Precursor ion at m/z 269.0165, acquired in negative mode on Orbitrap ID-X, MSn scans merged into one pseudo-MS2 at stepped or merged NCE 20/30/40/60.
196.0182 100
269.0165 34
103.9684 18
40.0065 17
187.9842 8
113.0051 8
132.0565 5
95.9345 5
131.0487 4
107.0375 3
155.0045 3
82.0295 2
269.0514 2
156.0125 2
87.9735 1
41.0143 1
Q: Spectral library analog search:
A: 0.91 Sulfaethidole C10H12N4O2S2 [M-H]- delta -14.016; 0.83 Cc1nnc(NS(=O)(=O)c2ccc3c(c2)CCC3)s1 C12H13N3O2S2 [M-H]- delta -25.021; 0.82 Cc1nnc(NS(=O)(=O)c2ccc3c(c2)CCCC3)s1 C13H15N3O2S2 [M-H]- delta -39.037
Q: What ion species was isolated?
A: [M-H]-
Q: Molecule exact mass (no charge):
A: 270.0245
Q: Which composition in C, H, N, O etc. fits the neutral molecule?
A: C9H10N4O2S2
Q: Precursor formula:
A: C9H9N4O2S2-
Q: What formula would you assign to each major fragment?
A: 155.0045 C6H5NO2S-; 113.0051 C3H3N3S-
Q: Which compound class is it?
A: Benzenesulfonamides
Q: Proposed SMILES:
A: Cc1nnc(NS(=O)(=O)c2ccc(N)cc2)s1
Q: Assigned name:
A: sulfamethizole
